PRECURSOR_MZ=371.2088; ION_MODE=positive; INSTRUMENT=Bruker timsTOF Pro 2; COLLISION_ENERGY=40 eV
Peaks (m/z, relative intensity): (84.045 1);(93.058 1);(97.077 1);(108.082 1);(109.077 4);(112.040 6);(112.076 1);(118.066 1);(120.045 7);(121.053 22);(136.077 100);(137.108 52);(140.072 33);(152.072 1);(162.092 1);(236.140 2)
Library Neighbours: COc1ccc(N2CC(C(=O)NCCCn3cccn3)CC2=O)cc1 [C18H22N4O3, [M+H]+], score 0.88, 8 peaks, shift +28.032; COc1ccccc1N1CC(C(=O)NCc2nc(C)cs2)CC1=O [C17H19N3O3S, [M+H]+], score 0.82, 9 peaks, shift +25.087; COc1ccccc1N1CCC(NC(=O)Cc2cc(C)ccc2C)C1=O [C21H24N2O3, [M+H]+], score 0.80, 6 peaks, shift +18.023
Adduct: [M+H]+
Neutral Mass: 370.2005
Candidate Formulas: C17H27FN4O4 (-0.3 ppm), C17H33ClF2N2S (-1.6 ppm), C20H26N4O3 (+2.8 ppm), C18H28F2N4S (+3.4 ppm); 53 CHNOPSFCl formulas within 10 ppm
Formula: C20H26N4O3
Smiles: COc1ccccc1N1CC(C(=O)NCCCn2nc(C)cc2C)CC1=O
